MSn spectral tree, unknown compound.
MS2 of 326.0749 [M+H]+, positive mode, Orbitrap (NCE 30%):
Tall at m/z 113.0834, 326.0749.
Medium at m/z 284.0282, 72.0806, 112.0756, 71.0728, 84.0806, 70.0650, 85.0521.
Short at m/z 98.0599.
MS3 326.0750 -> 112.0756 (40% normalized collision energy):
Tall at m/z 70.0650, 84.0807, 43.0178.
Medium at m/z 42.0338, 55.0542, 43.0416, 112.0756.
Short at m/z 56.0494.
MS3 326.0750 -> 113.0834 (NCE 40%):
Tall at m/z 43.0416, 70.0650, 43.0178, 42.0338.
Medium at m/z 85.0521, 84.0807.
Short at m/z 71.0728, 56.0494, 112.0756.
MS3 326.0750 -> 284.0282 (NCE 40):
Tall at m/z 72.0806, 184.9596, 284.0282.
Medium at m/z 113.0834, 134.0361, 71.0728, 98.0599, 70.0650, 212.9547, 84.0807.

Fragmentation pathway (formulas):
C15H21BrNO2+ -(C9H11BrO)-> C6H10NO+
C15H21BrNO2+ -(C9H10BrO)-> C6H11NO+
C15H21BrNO2+ -(C3H6)-> C12H15BrNO2+
Q: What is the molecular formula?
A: C15H20BrNO2
Q: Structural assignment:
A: C(Oc1ccc(C(C)C)cc1Br)C(=O)N1CCCC1
